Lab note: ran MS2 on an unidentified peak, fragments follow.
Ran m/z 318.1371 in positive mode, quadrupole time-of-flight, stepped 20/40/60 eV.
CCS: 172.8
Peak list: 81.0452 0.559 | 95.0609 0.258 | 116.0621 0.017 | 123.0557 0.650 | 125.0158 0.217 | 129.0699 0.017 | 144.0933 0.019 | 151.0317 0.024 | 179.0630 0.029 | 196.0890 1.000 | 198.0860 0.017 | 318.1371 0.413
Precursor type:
[M+H]+
Which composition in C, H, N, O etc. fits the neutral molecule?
C17H20ClN3O
Compound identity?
1-{2-[(2-chlorophenyl)methyl]pyrrolidin-1-yl}-3-(1H-imidazol-4-yl)propan-1-one
Predicted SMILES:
O=C(CCc1c[nH]cn1)N1CCCC1Cc1ccccc1Cl
